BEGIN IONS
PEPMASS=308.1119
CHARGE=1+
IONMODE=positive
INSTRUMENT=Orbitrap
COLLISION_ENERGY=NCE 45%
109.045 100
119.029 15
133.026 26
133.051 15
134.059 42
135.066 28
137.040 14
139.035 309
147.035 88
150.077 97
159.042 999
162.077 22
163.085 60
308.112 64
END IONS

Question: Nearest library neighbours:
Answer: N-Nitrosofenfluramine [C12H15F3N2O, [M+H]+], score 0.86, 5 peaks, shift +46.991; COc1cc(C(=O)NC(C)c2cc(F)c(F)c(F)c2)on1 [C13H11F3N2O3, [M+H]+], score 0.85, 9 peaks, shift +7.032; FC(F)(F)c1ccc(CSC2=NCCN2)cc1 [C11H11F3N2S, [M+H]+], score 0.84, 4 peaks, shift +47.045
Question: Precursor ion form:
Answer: [M+H]+
Question: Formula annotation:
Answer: C14H12F3N5
Question: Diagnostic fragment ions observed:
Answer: 109.045 = fluorobenzyl
Question: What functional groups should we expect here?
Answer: benzene ring, pyrazole, pyrimidine, aryl fluoride
Question: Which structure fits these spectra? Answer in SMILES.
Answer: Cn1ncc2c(NCCc3ccc(F)c(F)c3F)ncnc21
Question: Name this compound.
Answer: 1-methyl-N-[2-(2,3,4-trifluorophenyl)ethyl]-1H-pyrazolo[3,4-d]pyrimidin-4-amine
